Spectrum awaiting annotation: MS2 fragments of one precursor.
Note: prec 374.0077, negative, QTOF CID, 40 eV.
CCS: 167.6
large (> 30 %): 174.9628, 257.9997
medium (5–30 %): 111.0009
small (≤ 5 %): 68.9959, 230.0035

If [M+HCOO]- is correct, the neutral compound is 374.0077 - 44.9982 = 329.0095 Da.
Mass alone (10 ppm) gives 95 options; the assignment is C11H11ClF3NO3S, error -1.6 ppm, RDBE 5.
Formulas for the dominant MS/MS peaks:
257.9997 C10H9ClNO3S-, loss of C2H3F3O2
174.9628 C6H4ClO2S-, loss of C6H8F3NO3
111.0009 C6H4Cl-, loss of C6H8F3NO5S
Fragment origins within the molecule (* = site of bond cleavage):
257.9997 *C1(O)CCN(S(=O)(=O)c2cccc(Cl)c2)C1
174.9628 *S(=O)(=O)c1cccc(Cl)c1
111.0009 *c1cccc(Cl)c1
So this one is 1-(3-chlorobenzenesulfonyl)-3-(trifluoromethyl)pyrrolidin-3-ol, C11H11ClF3NO3S, with SMILES O=S(=O)(c1cccc(Cl)c1)N1CCC(O)(C(F)(F)F)C1.
